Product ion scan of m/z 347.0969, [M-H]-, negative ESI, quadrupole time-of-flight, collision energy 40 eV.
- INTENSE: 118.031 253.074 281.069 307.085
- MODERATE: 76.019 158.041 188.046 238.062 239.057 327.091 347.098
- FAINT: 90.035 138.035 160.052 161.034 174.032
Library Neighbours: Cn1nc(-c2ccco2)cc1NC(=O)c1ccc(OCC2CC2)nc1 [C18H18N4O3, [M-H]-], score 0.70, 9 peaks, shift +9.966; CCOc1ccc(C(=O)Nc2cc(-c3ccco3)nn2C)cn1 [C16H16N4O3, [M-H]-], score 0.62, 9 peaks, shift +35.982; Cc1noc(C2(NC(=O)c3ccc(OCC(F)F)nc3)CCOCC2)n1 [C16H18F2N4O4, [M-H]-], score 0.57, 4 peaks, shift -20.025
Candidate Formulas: C17H18FN2O3P (+0.8 ppm), C16H14F2N4O3 (+2.2 ppm), C13H19Cl2FN6 (+2.7 ppm), C14H16F4N4S (+2.9 ppm); 97 CHNOPSFCl formulas within 10 ppm
Formula: C16H14F2N4O3
Fragments: 307.085 C16H11N4O3-, 281.069 C14H9N4O3-, 76.019 C5H2N-
Smiles: Cn1nc(-c2ccco2)cc1NC(=O)c1ccc(OCC(F)F)nc1
